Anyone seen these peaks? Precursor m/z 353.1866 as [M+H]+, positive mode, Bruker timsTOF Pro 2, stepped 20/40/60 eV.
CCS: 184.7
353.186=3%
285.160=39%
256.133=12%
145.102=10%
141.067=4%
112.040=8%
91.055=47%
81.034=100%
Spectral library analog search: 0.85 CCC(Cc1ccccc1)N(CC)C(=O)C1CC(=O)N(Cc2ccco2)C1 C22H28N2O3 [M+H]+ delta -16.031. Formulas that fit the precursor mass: C18H25FN2O4 (-1.5 ppm), C21H24N2O3 (+1.8 ppm), C11H25FN8O2S (-3.4 ppm); 50 CHNOPSFCl formulas within 10 ppm. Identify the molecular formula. C21H24N2O3. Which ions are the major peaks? 285.160 C17H21N2O2+, 256.133 C16H18NO2+, 145.102 C11H13+, 91.055 C7H7+, 81.034 C5H5O+. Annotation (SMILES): O=C(NCC1(c2ccccc2)CCC1)C1CC(=O)N(Cc2ccco2)C1.
